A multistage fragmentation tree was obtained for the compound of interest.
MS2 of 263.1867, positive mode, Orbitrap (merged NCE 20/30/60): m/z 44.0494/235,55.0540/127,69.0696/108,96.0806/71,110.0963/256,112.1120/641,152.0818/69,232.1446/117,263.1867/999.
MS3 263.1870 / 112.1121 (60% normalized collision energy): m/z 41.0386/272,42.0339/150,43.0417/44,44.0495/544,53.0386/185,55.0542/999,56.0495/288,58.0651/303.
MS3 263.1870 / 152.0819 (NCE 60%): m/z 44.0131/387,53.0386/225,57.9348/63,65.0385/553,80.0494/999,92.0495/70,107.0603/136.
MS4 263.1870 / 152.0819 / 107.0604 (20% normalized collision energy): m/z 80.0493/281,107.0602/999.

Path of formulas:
C14H23N4O+, minus C7H9N3O gives C7H14N+
C14H23N4O+, minus C7H13N gives C7H10N3O+, minus CH3NO gives C6H7N2+
Q: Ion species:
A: [M+H]+
Q: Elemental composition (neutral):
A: C14H22N4O
Q: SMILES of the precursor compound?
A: CC1CC(NC(=O)c2ccnc(CN)c2)CCN1C
